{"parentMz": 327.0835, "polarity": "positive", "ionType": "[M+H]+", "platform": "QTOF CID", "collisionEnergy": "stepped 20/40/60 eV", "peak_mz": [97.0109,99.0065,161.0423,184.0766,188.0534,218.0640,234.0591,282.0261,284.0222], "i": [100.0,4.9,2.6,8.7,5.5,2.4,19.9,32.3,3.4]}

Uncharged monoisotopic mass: 326.0759
Candidate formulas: C14H18N2O3S2 (+1.0 ppm), C11H14ClF3N4O2 (+1.5 ppm), C9H13F3N6O2S (-3.2 ppm), C12H7FN10O (-8.0 ppm), C18H14O6 (-8.6 ppm); 84 CHNOPSFCl formulas within 10 ppm
Candidate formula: C14H18N2O3S2
Candidate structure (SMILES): COc1cc(NCc2cccs2)ccc1S(=O)(=O)N(C)C
What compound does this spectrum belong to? 2-methoxy-N,N-dimethyl-4-{[(thiophen-2-yl)methyl]amino}benzene-1-sulfonamide
